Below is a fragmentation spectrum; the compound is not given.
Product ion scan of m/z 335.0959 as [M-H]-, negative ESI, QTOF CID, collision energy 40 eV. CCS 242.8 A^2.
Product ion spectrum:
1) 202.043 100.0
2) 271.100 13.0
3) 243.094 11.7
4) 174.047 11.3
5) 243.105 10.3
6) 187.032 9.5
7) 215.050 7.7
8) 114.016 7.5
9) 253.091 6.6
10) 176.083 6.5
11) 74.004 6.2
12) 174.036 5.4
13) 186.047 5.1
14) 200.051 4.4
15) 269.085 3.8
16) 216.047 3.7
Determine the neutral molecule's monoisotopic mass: 336.1034. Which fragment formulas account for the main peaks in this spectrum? 271.100 C14H12FN4O-; 253.091 C11H11F2N4O-; 243.105 C13H12FN4-; 176.083 C9H10N3O-; 114.016 C5H2F2N-. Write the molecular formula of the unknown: C15H14F2N4O3. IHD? 10. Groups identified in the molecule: carboxylic acid, amide, pyridine, piperidine, pyrazole, aryl fluoride. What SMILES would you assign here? O=C(O)c1cn[nH]c1C1CCCCN1C(=O)c1ncc(F)cc1F.
